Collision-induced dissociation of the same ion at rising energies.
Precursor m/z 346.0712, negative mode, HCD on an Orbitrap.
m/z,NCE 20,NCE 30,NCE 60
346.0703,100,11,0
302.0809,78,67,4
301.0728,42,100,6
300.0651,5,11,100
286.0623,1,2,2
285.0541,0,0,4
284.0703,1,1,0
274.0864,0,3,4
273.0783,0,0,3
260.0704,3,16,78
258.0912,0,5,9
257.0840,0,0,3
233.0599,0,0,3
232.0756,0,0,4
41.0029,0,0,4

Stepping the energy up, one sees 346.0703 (C20H12NO5-) lose its lead to 300.0651 (C19H10NO3-).
Adduct: [M-H]-
Formula: C20H13NO5
Class: Organoheterocyclic compounds > Benzopyrans > 1-benzopyrans
Name: 5-Aminofluorescein
Smiles: Nc1ccc2c(c1)C(=O)OC21c2ccc(O)cc2Oc2cc(O)ccc21
